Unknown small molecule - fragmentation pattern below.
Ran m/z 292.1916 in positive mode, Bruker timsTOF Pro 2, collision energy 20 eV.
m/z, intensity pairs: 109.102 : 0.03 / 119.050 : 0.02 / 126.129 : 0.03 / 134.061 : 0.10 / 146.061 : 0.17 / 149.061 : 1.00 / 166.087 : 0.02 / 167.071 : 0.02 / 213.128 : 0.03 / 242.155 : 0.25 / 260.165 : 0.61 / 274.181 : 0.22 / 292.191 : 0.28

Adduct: [M+H]+
Formula: C17H25NO3
Smiles: COCc1ccccc1C(=O)NCC1(C)CCCCC1O
